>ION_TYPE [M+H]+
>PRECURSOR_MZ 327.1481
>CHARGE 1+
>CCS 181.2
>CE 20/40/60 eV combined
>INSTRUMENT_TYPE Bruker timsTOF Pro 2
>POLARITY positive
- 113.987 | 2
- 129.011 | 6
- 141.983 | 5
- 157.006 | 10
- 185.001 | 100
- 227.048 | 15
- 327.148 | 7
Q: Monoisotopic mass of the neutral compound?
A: 326.1397
Q: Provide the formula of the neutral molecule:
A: C16H23ClN2O3
Q: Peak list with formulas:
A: 227.048 C11H12ClO3+, 185.001 C8H6ClO3+, 157.006 C7H6ClO2+, 129.011 C6H6ClO+
Q: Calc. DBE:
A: 6
Q: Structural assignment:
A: COc1cc(C(=O)N2CCNC(C)C2)cc(Cl)c1OC(C)C
